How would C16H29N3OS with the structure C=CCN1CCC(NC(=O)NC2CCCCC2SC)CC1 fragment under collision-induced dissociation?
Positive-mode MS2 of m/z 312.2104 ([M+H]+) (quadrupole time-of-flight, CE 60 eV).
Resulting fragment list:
over 30% at m/z 79.055 [C6H7+],81.070 [C6H9+],82.066 [C5H8N+],96.082 [C6H10N+],124.113 [C8H14N+],125.072 [C6H9N2O+].
5 to 30% at m/z 70.066 [C4H8N+],77.039 [C6H5+],80.050 [C5H6N+],84.081 [C5H10N+],94.066 [C6H8N+],98.097 [C6H12N+],109.089 [C7H11N+],122.097 [C8H12N+],167.119 [C9H15N2O+].
up to 5% at m/z 68.050 [C4H6N+].
CCS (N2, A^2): 179.2
